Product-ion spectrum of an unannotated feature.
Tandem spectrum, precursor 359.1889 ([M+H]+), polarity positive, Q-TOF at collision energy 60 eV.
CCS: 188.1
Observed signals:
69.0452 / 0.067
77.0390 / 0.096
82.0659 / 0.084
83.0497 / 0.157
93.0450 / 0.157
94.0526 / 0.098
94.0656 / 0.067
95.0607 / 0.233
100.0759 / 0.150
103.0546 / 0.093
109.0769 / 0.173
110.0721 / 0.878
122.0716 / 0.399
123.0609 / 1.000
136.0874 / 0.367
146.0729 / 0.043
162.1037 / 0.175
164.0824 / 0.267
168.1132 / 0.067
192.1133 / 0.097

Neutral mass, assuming [M+H]+: 359.1889 - 1.0073 = 358.1816 Da.
formula_candidates=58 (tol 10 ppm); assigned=C19H23FN4O2; error=+3.1 ppm; rdbe=10
Assign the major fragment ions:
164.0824 C8H10N3O+, loss of C11H14FNO
136.0874 C7H10N3+, loss of C12H14FNO2
123.0609 C8H8F+, loss of C11H16N4O2
122.0716 C6H8N3+, loss of C13H16FNO2
100.0759 C5H10NO+, loss of C14H14FN3O
95.0607 C5H7N2+, loss of C14H17FN2O2
94.0526 C5H6N2+, loss of C14H18FN2O2
93.0450 C5H5N2+, loss of C14H19FN2O2
83.0497 C5H7O+, loss of C14H17FN4O
Structural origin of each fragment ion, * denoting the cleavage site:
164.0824 *COCC(*)Nc1ccnc(C)n1
136.0874 *CC(*)Nc1ccnc(C)n1
123.0609 *Cc1cc(C)ccc1F
122.0716 *C(*)Nc1ccnc(C)n1
We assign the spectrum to 2-(2-fluoro-5-methylphenyl)-N-[(3S,4S)-3-[(2-methylpyrimidin-4-yl)amino]oxan-4-yl]acetamide, formula C19H23FN4O2, SMILES Cc1ccc(F)c(CC(=O)NC2CCOCC2Nc2ccnc(C)n2)c1.
